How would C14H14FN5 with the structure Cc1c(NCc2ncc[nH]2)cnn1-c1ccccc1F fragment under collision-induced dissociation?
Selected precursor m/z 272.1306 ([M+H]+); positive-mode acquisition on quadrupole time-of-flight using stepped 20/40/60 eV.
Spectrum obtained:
1) 69.045 5 = C3H5N2+
2) 75.023 2 = C6H3+
3) 81.045 38 = C4H5N2+
4) 95.030 7 = C6H4F+
5) 122.040 7
6) 128.051 4
7) 136.056 17
8) 148.057 11
9) 155.061 3 = C10H7N2+
10) 163.068 2 = C9H8FN2+
11) 172.087 3 = C10H10N3+
12) 175.067 26 = C10H8FN2+
13) 191.086 3 = C10H10FN3+
14) 192.094 100 = C10H11FN3+
15) 204.094 9 = C11H11FN3+
16) 272.133 3 = C14H15FN5+
Collision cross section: 163.0
